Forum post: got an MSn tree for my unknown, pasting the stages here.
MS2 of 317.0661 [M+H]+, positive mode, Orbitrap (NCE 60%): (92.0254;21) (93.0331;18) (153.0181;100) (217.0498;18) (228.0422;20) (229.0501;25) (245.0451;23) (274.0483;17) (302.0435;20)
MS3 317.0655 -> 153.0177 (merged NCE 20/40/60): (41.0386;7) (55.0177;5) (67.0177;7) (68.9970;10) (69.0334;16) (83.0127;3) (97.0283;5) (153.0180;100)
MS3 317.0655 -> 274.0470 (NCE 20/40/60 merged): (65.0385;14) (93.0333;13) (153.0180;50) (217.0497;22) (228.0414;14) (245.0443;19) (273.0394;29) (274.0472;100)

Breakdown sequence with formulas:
C16H13O7+ -(C2H3O)-> C14H10O6+
1. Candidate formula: C16H12O7
2. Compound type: Phenylpropanoids and polyketides / Flavonoids
3. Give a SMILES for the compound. COc1ccc(-c2oc3cc(O)cc(O)c3c(=O)c2O)cc1O
4. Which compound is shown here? Tamarixetin
5. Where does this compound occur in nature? Ginkgo biloba, Chromolaena odorata, among others
